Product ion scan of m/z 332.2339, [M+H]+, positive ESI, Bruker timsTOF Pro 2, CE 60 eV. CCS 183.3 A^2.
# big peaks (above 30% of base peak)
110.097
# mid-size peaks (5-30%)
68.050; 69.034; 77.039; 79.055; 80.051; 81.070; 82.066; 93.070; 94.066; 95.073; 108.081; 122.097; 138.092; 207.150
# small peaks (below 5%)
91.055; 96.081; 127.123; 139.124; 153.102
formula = C19H29N3O2
smiles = C1C2CCC(NC(=O)CC=C)C2CN1C(=O)C1CN2CCC1CC2
